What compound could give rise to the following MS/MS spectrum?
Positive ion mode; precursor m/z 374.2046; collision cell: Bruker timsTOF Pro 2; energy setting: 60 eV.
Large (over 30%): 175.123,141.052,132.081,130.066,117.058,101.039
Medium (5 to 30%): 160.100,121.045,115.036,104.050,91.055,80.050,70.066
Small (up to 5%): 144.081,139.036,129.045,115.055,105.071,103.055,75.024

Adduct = [M+H]+
Formula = C21H25F2N3O
Smiles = CC(c1ccc(F)c(F)c1)N(C)C(=O)CN1CCC(c2ccncc2)CC1
